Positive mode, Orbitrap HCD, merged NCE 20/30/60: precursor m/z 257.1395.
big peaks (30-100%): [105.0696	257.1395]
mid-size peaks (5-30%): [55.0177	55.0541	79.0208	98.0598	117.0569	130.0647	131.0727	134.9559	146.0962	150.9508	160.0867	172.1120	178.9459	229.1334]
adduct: [M+H]+
formula: C14H16N4O
smiles: Cc1ccc(-c2cn(CC3CNC(=O)C3)nn2)cc1
